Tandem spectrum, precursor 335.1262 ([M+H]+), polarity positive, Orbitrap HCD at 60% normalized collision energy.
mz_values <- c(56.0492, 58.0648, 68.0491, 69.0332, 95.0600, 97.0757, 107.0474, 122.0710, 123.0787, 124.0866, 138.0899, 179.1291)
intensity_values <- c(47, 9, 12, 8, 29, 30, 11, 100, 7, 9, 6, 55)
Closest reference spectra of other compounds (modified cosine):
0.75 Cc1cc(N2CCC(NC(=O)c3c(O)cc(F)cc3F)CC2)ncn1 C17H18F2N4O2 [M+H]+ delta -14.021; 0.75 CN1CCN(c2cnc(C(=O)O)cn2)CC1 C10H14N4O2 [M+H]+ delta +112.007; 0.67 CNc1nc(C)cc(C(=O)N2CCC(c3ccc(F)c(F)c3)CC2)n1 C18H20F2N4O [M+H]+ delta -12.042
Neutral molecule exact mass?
334.1197
What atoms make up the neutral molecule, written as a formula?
C16H19ClN4O2
Q: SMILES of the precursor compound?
Cc1c(C=NNC(=O)C(C)(C)Oc2ccc(Cl)cc2)cnn1C
